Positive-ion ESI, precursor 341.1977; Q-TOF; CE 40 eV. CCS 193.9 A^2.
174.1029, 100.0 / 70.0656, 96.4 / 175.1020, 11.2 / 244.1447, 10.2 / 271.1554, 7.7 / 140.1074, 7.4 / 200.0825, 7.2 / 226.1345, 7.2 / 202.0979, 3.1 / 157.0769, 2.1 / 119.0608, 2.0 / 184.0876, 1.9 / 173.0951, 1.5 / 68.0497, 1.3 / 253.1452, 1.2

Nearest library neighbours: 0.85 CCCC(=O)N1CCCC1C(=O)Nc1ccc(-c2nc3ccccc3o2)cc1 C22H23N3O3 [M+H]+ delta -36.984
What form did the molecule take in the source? [M+H]+
Possible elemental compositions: C19H24N4O2 (+1.5 ppm), C16H30F2O3S (+6.0 ppm), C13H29ClN4O4 (+7.9 ppm); 39 CHNOPSFCl formulas within 10 ppm
Neutral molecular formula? C19H24N4O2
Annotated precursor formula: C19H25N4O2+
Annotated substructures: amide, benzene ring, pyrrolidine, imidazole
Tentative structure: CCCC(=O)N1CCCC1C(=O)Nc1ccc(-c2ncc(C)[nH]2)cc1
